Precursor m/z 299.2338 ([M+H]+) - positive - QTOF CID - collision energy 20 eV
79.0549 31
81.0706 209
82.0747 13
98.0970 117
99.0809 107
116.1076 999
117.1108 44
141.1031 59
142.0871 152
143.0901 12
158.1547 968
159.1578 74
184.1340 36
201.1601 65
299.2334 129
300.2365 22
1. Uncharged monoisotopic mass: 298.2256
2. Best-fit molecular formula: C16H30N2O3
3. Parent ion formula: C16H31N2O3+
4. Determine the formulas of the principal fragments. 201.1601 C10H21N2O2+; 158.1547 C9H20NO+; 142.0871 C7H12NO2+; 141.1031 C7H13N2O+; 116.1076 C6H14NO+; 99.0809 C6H11O+; 98.0970 C6H12N+; 81.0706 C6H9+
5. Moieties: alcohol, urea
6. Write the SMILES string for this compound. CC(C)OC1CCC(NC(=O)NC2(CCO)CCC2)CC1
7. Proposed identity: 3-[1-(2-hydroxyethyl)cyclobutyl]-1-[4-(propan-2-yloxy)cyclohexyl]urea
